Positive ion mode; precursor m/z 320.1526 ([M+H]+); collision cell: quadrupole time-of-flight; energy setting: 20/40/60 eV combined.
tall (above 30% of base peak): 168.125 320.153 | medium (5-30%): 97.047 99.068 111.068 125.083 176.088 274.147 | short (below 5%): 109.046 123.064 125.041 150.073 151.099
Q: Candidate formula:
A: C15H18FN5O2
Q: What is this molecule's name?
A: 2-(2-fluorophenyl)-2-[4-(4-methyl-4H-1,2,4-triazol-3-yl)piperazin-1-yl]acetic acid
Q: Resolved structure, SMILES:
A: Cn1cnnc1N1CCN(C(C(=O)O)c2ccccc2F)CC1
